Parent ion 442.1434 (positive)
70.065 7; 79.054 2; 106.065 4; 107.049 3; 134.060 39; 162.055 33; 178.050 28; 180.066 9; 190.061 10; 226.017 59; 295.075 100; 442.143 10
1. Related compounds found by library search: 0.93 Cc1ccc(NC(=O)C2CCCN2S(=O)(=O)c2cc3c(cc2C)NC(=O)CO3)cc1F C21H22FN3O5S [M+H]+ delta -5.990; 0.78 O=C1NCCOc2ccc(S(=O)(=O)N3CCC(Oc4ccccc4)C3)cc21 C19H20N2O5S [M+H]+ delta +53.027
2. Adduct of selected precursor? [M+H]+
3. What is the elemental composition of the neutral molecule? C22H23N3O5S
4. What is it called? 7-{[2-(2,3-DIHYDRO-1H-INDOLE-1-CARBONYL)PYRROLIDIN-1-YL]SULFONYL}-6-METHYL-3,4-DIHYDRO-2H-1,4-BENZOXAZIN-3-ONE
5. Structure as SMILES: Cc1cc2c(cc1S(=O)(=O)N1CCCC1C(=O)N1CCc3ccccc31)OCC(=O)N2
6. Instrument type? Orbitrap ID-X
7. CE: NCE 20/30/60 merged
